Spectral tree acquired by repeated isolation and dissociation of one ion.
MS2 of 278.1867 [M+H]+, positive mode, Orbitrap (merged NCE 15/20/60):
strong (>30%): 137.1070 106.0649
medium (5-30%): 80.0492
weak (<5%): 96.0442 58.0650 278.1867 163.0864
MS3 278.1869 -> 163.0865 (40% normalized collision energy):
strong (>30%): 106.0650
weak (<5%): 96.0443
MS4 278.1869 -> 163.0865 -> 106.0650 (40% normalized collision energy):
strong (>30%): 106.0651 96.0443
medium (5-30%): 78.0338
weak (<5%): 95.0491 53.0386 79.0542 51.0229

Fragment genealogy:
C15H24N3O2+ -(C6H13NO)-> C9H11N2O+ -(C2H3NO)-> C7H8N+
From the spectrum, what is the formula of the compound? C15H23N3O2. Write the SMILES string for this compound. CC(c1ccccn1)N(C)C(=O)NCC1CCOCC1.
